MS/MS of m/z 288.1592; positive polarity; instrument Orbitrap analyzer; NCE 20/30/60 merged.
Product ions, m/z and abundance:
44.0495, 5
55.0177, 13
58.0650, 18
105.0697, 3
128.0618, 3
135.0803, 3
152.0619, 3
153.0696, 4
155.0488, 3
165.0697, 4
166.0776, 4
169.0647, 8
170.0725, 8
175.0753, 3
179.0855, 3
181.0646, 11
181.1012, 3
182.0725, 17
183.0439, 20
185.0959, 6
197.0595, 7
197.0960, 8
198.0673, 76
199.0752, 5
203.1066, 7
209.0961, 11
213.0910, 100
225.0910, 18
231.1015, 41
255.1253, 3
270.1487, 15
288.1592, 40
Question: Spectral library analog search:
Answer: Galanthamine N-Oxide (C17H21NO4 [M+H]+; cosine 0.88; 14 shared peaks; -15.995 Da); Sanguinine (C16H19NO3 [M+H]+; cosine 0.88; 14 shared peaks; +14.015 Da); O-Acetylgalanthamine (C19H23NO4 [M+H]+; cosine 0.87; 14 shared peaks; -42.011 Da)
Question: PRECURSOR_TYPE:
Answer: [M+H]+
Question: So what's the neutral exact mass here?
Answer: 287.1521
Question: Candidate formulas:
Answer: C17H21NO3 (-0.8 ppm), C10H21N7OS (-3.2 ppm), C12H21F4NO2 (+3.8 ppm), C12H24F3NOS (-4.0 ppm), C10H18FN7O2 (+4.6 ppm); 12 CHNOPSFCl formulas within 5 ppm
Question: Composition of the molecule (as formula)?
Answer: C17H21NO3
Question: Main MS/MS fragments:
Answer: 270.1487 C17H20NO2+, 231.1015 C14H15O3+, 225.0910 C15H13O2+, 213.0910 C14H13O2+, 198.0673 C13H10O2+, 183.0439 C12H7O2+, 182.0725 C13H10O+, 58.0650 C3H8N+
Question: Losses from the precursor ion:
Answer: H2O (water) to 270.1487
Question: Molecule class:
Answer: Alkaloids and derivatives > Amaryllidaceae alkaloids > Galanthamine-type amaryllidaceae alkaloids
Question: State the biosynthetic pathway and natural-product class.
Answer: Alkaloids > Tyrosine alkaloids > Amarylidaceae alkaloids
Question: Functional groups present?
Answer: alcohol, methoxy, tertiary amine, benzene ring
Question: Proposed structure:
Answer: COc1ccc2c3c1OC1CC(O)C=CC31CCN(C)C2
Question: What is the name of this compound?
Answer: galanthamine
